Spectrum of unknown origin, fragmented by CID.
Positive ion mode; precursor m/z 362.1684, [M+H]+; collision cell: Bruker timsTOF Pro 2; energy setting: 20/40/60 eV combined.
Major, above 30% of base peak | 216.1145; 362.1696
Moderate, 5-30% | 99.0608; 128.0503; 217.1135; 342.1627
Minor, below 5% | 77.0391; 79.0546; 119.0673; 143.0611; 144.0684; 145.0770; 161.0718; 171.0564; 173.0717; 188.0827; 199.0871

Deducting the [M+H]+ adduct from the precursor gives 362.1684 - 1.0073 = 361.1611 Da.
Accurate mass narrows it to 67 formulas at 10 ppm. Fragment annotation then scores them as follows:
C12H21F2N9S +0.7 ppm, 100%
C19H21F2N3O2 +2.6 ppm, 100%
C11H20FN9O4 -3.1 ppm, 100%
Peak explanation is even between C19H21F2N3O2 and C12H21F2N9S. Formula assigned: C19H21F2N3O2 (+2.6 ppm, RDBE 10).
Main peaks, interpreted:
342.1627 C19H21FN3O2+, loss of hydrogen fluoride (FH)
199.0871 C12H11N2O+, loss of C7H11F2NO
128.0503 C6H7FNO+, loss of C13H15FN2O
99.0608 C6H8F+, loss of C13H14FN3O2
79.0546 C6H7+, loss of C13H15F2N3O2
Which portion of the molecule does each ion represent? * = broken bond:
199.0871 *c1cc(C(=O)NCC)c2ccccc2n1
The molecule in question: 2-(4,4-difluorocyclohexaneamido)-N-ethylquinoline-4-carboxamide (C19H21F2N3O2), SMILES c1(NC(=O)C2CCC(F)(F)CC2)cc(C(=O)NCC)c2ccccc2n1.
